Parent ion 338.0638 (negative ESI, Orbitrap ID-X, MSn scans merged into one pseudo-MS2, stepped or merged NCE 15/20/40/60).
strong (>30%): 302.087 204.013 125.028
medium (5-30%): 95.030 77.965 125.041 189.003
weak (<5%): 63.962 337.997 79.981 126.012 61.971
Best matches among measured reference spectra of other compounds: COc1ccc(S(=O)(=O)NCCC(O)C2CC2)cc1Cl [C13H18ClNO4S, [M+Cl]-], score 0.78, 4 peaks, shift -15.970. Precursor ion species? [M+Cl]-. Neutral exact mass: 303.0941. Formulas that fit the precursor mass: C13H18FNO4S (+1.1 ppm), C10H23Cl2N3OS (+1.7 ppm), C7H22N5O2PS2 (-2.8 ppm), C10H16F3NO6 (+4.7 ppm), C16H17NO3S (+4.9 ppm); 23 CHNOPSFCl formulas within 5 ppm. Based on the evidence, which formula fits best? C13H18FNO4S. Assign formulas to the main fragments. 302.087 C13H17FNO4S-; 204.013 C7H7FNO3S-; 125.041 C7H6FO-; 95.030 C6H4F-; 77.965 NO2S-. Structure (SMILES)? COc1ccc(F)cc1S(=O)(=O)NCC1(O)CCCC1.
